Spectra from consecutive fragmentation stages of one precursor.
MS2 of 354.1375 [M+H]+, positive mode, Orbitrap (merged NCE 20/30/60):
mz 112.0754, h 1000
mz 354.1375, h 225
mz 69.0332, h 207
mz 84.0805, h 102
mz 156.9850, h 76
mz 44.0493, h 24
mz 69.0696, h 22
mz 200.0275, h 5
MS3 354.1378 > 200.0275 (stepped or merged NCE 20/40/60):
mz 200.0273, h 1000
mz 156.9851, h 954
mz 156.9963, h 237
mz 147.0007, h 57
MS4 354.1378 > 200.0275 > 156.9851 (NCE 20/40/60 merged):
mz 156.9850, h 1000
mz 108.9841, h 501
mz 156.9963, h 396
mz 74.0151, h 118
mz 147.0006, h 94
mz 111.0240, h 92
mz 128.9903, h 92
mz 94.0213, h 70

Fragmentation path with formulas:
C17H22ClFN3O2+ -(C8H14N2O)-> C9H8ClFNO+ -(C2H5N)-> C7H3ClFO+
Q: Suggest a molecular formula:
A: C17H21ClFN3O2
Q: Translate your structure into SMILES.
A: O=C1CCCN1CCN1CCN(C(=O)c2ccc(Cl)cc2F)CC1
